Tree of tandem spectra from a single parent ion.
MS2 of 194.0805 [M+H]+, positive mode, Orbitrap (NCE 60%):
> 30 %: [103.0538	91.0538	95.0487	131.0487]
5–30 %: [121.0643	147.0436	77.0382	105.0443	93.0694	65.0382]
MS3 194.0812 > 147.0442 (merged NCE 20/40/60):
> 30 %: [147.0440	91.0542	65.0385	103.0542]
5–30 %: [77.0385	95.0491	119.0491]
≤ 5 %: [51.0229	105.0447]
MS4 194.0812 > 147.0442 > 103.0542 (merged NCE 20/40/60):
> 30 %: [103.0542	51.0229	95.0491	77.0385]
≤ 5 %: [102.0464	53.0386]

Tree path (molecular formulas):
C10H12NO3+ -(CH5NO)-> C9H7O2+ -(CO2)-> C8H7+
So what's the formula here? C10H11NO3
Q: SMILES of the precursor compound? NC1(C(=O)O)CCOc2ccccc21
